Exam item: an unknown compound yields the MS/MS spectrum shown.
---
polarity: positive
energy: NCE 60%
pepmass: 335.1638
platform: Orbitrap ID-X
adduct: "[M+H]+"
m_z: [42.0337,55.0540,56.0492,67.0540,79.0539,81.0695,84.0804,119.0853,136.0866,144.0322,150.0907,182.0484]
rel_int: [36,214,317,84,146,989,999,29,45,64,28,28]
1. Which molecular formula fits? C17H23ClN4O
2. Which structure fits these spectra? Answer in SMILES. CN(c1ncc(Cl)cn1)C1CCN(C(=O)C2CC=CCC2)CC1
3. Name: 5-chloro-N-[1-(cyclohex-3-ene-1-carbonyl)piperidin-4-yl]-N-methylpyrimidin-2-amine
